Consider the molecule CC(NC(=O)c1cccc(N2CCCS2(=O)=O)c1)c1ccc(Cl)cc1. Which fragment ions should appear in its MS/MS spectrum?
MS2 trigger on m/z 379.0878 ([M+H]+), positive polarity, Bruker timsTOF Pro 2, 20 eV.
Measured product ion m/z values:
139.0313 46
224.0375 14
241.0648 100
379.0887 8
CCS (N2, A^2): 189.9
